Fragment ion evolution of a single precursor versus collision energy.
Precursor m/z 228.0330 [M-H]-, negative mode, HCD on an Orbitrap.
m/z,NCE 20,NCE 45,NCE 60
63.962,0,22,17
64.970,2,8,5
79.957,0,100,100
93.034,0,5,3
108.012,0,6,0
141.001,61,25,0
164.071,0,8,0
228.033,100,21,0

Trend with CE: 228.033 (C9H10NO4S-) dominant early, 79.957 (O3S-) dominant late.
Note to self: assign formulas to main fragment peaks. 141.001 C6H5O2S-, 79.957 O3S-, 63.962 O2S-. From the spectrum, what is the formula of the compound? C9H11NO4S. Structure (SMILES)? CN(C)S(=O)(=O)c1ccccc1C(=O)O.
